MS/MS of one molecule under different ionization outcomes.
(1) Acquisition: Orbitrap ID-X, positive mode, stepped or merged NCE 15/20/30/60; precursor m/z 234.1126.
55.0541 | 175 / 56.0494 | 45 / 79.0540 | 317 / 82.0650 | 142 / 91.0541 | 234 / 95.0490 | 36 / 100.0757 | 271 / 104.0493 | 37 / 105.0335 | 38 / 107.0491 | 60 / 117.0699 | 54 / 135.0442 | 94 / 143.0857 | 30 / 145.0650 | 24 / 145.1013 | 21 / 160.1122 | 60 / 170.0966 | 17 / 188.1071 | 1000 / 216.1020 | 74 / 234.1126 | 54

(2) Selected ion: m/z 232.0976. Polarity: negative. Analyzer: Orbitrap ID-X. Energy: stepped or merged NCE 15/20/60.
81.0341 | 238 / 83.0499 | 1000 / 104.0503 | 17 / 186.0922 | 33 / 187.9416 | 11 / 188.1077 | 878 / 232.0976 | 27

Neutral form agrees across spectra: 233.1053 from 234.1126 as [M+H]+, 233.1049 from 232.0976 as [M-H]-.
1. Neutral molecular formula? C13H15NO3
2. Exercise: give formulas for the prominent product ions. from the [M+H]+ precursor, 188.1071 C12H14NO+; 100.0757 C5H10NO+; 91.0541 C7H7+; 79.0540 C6H7+; 55.0541 C4H7+
3. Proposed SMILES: O=C(O)C(c1ccccc1)N1CCCCC1=O
